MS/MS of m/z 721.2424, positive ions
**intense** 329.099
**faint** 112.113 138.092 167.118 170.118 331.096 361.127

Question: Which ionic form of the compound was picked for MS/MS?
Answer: [2M+H]+
Question: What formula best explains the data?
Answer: C15H24N2O4S2
Question: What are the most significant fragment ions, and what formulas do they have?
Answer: 138.092 C8H12NO+; 112.113 C7H14N+
Question: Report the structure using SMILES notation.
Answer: COC1(C)CCCN(C(=O)NCc2ccc(S(C)(=O)=O)s2)CC1
Question: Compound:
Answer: N-[(5-methanesulfonylthiophen-2-yl)methyl]-4-methoxy-4-methylazepane-1-carboxamide
Question: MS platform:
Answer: Bruker timsTOF Pro 2
Question: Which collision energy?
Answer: 40 eV
Question: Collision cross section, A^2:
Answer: 246.7
